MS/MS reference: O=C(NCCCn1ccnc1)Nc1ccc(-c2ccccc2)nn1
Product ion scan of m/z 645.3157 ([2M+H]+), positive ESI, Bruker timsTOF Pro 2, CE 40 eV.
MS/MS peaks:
strong (>30%): 152.083 [C7H10N3O+] 172.087 [C10H10N3+] 323.162 [C17H19N6O+]
medium (5-30%): 126.104 [C6H12N3+] 255.126 [C14H15N4O+]
weak (<5%): 184.086 255.134
Collision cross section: 234.9
